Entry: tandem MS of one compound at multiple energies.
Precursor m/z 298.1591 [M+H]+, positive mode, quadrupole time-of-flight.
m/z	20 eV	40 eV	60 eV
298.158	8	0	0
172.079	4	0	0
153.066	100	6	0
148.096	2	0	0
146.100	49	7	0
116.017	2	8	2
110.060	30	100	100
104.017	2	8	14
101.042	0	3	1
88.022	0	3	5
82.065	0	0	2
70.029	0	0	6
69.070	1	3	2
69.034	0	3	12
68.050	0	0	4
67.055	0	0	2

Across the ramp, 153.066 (C7H9N2O2+) is the base peak at the low end and 110.060 (C6H8NO+) at the high end.
Fragments	153.066 C7H9N2O2+, 146.100 C7H16NS+, 110.060 C6H8NO+, 104.017 C3H6NOS+, 69.034 C4H5O+
Formula	C14H23N3O2S
Smiles	Cc1nc(CNC(=O)N2CCSC(C(C)C)C2)oc1C
Name	N-[(4,5-dimethyl-1,3-oxazol-2-yl)methyl]-2-(propan-2-yl)thiomorpholine-4-carboxamide
